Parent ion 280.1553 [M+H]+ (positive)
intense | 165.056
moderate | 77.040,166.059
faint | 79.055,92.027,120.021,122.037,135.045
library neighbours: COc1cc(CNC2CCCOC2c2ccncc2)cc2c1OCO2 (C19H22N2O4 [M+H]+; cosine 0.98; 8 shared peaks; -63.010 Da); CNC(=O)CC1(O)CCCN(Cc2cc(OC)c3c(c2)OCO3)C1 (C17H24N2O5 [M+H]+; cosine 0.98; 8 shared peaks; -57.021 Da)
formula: C15H21NO4
fragments: 165.056 C9H9O3+; 120.021 C7H4O2+; 77.040 C6H5+
diagnostic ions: 77.040 = phenyl
smiles: COc1cc(CN2CC(C)OC(C)C2)cc2c1OCO2
name: 4-[(7-methoxy-1,3-dioxaindan-5-yl)methyl]-2,6-dimethylmorpholine
instrument: Bruker timsTOF Pro 2
collision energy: stepped 20/40/60 eV
ccs: 167.4
